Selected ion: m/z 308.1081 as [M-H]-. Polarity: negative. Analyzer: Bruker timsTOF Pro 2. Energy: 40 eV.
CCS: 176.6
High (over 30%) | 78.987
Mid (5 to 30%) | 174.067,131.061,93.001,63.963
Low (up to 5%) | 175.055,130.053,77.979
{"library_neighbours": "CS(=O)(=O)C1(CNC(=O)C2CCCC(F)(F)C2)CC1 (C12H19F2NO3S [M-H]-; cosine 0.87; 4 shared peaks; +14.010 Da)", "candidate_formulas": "C14H19N3O3S (+2.1 ppm), C9H20ClN7OS (+4.9 ppm), C14H22ClF2NS (+7.8 ppm), C9H17F2N7OS (-9.6 ppm); 37 CHNOPSFCl formulas within 10 ppm", "formula": "C14H19N3O3S", "smiles": "n1oc(NC(C)CCS(C)(=O)=O)nc1-c1ccc(C)cc1"}
